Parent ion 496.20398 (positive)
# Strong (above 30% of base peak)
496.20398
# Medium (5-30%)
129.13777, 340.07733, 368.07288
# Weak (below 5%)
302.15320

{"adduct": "[M+H]+", "formula": "C22H33N5O4S2", "fragments": "368.07288 C15H18N3O4S2+; 340.07733 C14H18N3O3S2+; 302.15320 C13H24N3O3S+", "smiles": "CCCN1CCN(C(=O)C2CCN(S(=O)(=O)c3cc(-c4noc(CC)n4)sc3C)CC2)CC1", "instrument": "Orbitrap ID-X", "collision_energy": "NCE 20%"}
